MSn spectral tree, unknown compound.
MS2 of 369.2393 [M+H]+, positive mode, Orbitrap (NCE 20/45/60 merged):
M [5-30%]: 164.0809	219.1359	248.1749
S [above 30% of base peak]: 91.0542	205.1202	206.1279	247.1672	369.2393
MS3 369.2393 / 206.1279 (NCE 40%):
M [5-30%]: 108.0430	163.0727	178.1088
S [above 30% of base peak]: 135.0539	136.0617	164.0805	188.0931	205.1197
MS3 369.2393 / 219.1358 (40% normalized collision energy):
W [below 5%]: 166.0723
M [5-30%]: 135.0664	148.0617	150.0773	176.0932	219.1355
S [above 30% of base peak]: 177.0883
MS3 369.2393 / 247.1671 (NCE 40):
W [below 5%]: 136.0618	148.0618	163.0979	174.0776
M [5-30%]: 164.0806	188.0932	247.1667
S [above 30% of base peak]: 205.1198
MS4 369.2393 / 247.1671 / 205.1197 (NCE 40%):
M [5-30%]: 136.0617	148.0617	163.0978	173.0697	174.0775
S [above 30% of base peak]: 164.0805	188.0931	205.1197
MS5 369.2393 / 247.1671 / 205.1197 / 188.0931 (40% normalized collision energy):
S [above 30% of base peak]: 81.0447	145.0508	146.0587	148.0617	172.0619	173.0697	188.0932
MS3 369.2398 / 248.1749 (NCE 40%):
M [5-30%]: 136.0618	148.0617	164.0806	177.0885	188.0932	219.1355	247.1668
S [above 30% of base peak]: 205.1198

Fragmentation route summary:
C20H29N6O+, minus C10H14O gives C10H15N6+
C20H29N6O+, minus C8H10O gives C12H19N6+, minus C3H6 gives C9H13N6+, minus H3N gives C9H10N5+
formula	C20H28N6O
class	Imidazopyrimidines / Purines and purine derivatives
smiles	CCC(CO)Nc1nc(N(C)Cc2ccccc2)c2ncn(C(C)C)c2n1
name	Aftin-4
